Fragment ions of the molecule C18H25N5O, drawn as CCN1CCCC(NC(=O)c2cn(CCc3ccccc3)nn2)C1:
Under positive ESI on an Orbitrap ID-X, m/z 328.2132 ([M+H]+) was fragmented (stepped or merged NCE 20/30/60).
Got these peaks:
328.213: 363 (C18H26N5O+) | 300.218: 30 (C17H26N5+) | 189.138: 69 | 167.129: 73 (C8H15N4+) | 166.133: 21 | 155.117: 22 (C8H15N2O+) | 146.096: 25 | 112.112: 1000 (C7H14N+) | 105.069: 153 (C8H9+) | 91.054: 45 (C7H7+) | 84.080: 400 (C5H10N+) | 69.070: 21 (C5H9+) | 58.065: 35 (C3H8N+) | 56.049: 84 (C3H6N+) | 55.054: 34 (C4H7+) | 44.049: 28 (C2H6N+)
